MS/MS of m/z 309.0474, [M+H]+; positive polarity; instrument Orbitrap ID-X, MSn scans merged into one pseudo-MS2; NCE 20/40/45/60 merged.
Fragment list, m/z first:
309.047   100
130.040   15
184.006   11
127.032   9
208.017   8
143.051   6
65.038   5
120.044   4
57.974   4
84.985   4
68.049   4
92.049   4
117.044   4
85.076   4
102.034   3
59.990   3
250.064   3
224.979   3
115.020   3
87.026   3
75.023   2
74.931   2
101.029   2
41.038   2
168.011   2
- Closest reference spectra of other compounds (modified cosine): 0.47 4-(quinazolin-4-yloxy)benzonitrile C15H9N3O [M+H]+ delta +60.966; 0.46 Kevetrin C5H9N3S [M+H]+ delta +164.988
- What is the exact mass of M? 308.0402
- What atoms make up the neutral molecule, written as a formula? C12H12N4O2S2
- Ion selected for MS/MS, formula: C12H13N4O2S2+
- Can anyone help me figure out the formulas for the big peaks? 143.051 C5H9N3S+, 127.032 C5H7N2S+, 84.985 C2HN2S+
- Which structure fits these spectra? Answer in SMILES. CCCc1nnc(NC2=NS(=O)(=O)c3ccccc32)s1
